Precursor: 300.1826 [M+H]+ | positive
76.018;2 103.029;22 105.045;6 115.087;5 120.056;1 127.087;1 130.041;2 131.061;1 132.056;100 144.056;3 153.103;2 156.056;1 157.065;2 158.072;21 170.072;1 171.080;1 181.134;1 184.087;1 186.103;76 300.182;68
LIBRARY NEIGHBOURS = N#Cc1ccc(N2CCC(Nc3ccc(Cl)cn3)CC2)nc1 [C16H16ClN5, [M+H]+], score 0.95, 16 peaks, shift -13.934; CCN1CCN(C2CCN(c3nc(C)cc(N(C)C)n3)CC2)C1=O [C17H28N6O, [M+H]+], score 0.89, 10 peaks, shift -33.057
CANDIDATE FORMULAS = C13H22FN5O2 (-1.4 ppm), C16H21N5O (+2.4 ppm), C12H26FNO6 (+3.0 ppm), C11H21F4N5 (+6.7 ppm), C13H27F2NO2S (+7.6 ppm); 16 CHNOPSFCl formulas within 10 ppm
FORMULA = C16H21N5O
FRAGMENTS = 186.103 C11H12N3+; 132.056 C7H6N3+; 103.029 C6H3N2+
RDBE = 9
GROUPS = nitrile; urea; pyridine; piperidine
SMILES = CCN1CCN(C2CCN(c3ccc(C#N)cn3)CC2)C1=O
INSTRUMENT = Bruker timsTOF Pro 2
COLLISION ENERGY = stepped 20/40/60 eV
CCS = 171.1
